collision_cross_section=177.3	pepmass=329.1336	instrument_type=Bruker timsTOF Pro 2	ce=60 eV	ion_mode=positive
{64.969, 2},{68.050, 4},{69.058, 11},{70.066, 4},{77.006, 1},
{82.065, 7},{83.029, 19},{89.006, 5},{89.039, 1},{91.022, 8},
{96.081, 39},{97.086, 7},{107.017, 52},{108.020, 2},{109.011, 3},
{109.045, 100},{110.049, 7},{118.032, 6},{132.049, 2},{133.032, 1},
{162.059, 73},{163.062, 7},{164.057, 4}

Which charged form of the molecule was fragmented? [M+H]+. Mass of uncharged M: 328.1257. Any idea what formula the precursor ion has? C15H22FN2O3S+. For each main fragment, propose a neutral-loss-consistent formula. 162.059 C6H12NO2S+; 109.045 C7H6F+; 107.017 C3H7O2S+; 96.081 C6H10N+; 69.058 C4H7N+. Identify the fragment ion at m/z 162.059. C6H12NO2S+. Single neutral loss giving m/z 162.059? C9H10FNO. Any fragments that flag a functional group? 109.045 = fluorobenzyl. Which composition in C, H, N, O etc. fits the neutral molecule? C15H21FN2O3S. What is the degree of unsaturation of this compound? 6. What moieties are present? amide, tertiary amine, benzene ring, aryl fluoride. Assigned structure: CN(Cc1ccc(F)cc1)C(=O)CN1CCCS(=O)(=O)CC1.
